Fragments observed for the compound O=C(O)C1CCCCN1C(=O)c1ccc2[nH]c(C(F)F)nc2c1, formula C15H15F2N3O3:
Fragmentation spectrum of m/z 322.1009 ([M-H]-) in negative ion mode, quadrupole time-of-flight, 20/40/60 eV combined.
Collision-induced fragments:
322.1006 : 1.000; 278.1115 : 0.495;
276.0958 : 0.082; 258.1047 : 0.378;
257.0972 : 0.069; 147.0361 : 0.069;
128.0717 : 0.122; 127.0306 : 0.159
